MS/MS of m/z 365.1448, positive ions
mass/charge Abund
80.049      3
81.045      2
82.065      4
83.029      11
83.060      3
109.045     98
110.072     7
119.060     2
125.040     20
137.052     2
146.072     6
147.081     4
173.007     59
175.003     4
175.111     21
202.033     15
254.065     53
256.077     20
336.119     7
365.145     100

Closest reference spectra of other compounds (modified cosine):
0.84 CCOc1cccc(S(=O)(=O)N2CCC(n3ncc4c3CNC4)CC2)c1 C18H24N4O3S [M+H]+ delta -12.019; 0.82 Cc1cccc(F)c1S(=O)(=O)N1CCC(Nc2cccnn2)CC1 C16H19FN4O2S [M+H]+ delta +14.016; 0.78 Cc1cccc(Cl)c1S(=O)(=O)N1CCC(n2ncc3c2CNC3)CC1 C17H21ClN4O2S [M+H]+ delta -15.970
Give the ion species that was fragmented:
[M+H]+
Formulas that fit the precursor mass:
C12H25FO11 (-1.6 ppm), C17H21FN4O2S (+1.6 ppm), C16H20N4O6 (-2.1 ppm), C21H26Cl2O (+4.0 ppm); 100 CHNOPSFCl formulas within 10 ppm
Formula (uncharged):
C17H21FN4O2S
Assigned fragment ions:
336.119 C16H19FN3O2S+, 254.065 C12H13FNO2S+, 202.033 C8H9FNO2S+, 173.007 C7H6FO2S+, 109.045 C7H6F+
Loss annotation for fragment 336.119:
CH3N
Notable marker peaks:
109.045 = fluorobenzyl
Candidate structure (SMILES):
Cc1cccc(S(=O)(=O)N2CCC(n3ncc4c3CNC4)CC2)c1F
Instrument:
Bruker timsTOF Pro 2
Energy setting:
20/40/60 eV combined
Collision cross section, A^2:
176.2
